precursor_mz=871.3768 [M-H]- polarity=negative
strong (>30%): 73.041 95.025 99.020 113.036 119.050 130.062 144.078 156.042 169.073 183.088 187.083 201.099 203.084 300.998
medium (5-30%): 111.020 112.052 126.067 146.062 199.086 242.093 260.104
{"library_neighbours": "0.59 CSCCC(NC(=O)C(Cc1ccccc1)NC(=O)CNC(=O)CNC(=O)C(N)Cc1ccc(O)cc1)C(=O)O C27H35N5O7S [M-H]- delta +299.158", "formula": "C42H52N10O11", "fragments": "242.093 C13H12N3O2-, 126.067 C5H8N3O-, 99.020 C3H3N2O2-, 73.041 C2H5N2O-", "smiles": "CC(NC(=O)CN)C(=O)NC(CO)C(=O)NC(Cc1ccccc1)C(=O)NC(Cc1ccc(O)cc1)C(=O)NC(CO)C(=O)NC(Cc1c[nH]c2ccccc12)C(=O)NCC(N)=O", "name": "Leucokinin VIII", "instrument": "Orbitrap ID-X", "collision_energy": "merged NCE 20/30/60"}
